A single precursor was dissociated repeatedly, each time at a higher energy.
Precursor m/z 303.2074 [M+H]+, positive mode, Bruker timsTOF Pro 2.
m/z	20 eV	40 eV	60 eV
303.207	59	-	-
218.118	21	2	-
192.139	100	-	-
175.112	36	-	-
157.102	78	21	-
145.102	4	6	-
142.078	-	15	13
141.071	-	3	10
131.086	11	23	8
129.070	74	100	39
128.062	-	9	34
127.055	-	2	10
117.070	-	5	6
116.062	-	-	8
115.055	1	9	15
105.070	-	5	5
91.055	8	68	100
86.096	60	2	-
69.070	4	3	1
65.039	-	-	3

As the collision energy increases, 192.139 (C12H18NO+) gives way to 91.055 (C7H7+) as the dominant ion.
Formula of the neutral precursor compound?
C18H26N2O2
Please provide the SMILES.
O=C(NCC1CCC1)NCC1(c2ccccc2)CCOCC1
